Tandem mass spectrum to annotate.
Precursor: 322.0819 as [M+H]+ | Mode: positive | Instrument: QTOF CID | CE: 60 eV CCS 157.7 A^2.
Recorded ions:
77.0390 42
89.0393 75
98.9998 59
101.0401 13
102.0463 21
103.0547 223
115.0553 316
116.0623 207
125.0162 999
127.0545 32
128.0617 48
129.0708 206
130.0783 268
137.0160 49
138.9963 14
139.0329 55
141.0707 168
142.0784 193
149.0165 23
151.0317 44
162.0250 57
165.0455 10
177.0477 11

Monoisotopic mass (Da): 321.0743. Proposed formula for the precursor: C14H16ClF3NO2+. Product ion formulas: 128.0617 C10H8+; 127.0545 C10H7+; 116.0623 C9H8+; 103.0547 C8H7+; 77.0390 C6H5+. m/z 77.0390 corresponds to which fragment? C6H5+. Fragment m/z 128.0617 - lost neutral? C4H8ClF3NO2. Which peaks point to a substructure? 77.0390 = phenyl. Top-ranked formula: C14H15ClF3NO2. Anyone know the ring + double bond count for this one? 6. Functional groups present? amide, benzene ring, trifluoromethyl, aryl chloride. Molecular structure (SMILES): O=C(NCC(F)(F)F)C1(c2ccccc2Cl)CCOCC1.
